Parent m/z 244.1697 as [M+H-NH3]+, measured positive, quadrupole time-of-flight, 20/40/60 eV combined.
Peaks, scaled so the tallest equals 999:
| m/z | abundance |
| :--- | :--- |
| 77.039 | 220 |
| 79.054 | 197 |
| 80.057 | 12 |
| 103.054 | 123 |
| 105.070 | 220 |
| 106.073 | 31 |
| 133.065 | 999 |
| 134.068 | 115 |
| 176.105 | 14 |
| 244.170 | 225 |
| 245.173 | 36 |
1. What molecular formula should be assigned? C16H24N2O
2. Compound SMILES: CCc1ccc(C(=O)N2CCCC(C(C)N)C2)cc1
